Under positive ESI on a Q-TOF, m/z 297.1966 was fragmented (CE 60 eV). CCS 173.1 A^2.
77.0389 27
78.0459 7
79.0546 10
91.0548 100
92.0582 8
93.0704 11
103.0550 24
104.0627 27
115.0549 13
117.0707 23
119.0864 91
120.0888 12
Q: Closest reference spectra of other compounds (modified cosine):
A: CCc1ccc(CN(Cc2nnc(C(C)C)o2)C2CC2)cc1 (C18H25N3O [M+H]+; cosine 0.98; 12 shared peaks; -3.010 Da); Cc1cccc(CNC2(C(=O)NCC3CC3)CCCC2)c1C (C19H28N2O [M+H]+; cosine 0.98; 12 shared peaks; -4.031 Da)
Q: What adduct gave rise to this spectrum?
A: [M+H]+
Q: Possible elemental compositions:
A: C19H24N2O (+1.6 ppm), C13H26F2N2O3 (-6.2 ppm), C15H30ClFO2 (-8.5 ppm), C13H29ClN2O3 (+9.0 ppm), C12H29N2O4P (+9.6 ppm); 16 CHNOPSFCl formulas within 10 ppm
Q: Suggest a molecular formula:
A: C19H24N2O
Q: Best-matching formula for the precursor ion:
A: C19H25N2O+
Q: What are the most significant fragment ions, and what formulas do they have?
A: 119.0864 C9H11+; 104.0627 C8H8+; 103.0550 C8H7+; 91.0548 C7H7+; 77.0389 C6H5+
Q: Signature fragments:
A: 91.0548 = benzyl/tropylium, 77.0389 = phenyl
Q: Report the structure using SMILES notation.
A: Cc1cccc(C)c1CNCCc1ccc(NC(C)=O)cc1
Q: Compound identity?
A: N-[4-(2-{[(2,6-dimethylphenyl)methyl]amino}ethyl)phenyl]acetamide
